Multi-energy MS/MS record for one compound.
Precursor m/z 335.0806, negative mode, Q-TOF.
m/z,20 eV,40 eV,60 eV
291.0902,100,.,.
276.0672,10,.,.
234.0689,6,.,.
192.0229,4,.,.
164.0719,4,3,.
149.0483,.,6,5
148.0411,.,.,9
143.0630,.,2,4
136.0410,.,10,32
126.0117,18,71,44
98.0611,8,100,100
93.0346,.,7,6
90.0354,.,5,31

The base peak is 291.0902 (C15H16ClN2O2-) when the collision energy is low and 98.0611 (C5H8NO-) when it is high.
ADDUCT	[M-H]-
FRAGMENTS	291.0902 C15H16ClN2O2-, 276.0672 C14H13ClN2O2-, 136.0410 C7H6NO2-, 126.0117 C6H5ClN-, 98.0611 C5H8NO-, 90.0354 C6H4N-
FORMULA	C16H17ClN2O4
SMILES	CN(C(=O)C1(C(=O)O)CC1)C1CCN(c2ccccc2Cl)C1=O
